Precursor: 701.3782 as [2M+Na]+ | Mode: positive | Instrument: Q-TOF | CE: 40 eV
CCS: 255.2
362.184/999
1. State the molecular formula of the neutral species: C20H25N3O2
2. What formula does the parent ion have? C40H50N6NaO4+
